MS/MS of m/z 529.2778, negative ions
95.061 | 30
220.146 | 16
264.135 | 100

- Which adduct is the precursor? [2M-H]-
- What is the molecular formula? C13H19N3O3
- Label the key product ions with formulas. 264.135 C13H18N3O3-; 220.146 C12H18N3O-; 95.061 C5H7N2-
- Compound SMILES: Cc1cc(C)n(CCCNC(=O)C2CC2C(=O)O)n1
- MS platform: Bruker timsTOF Pro 2
- Which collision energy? 40 eV
- Collision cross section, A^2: 230.0
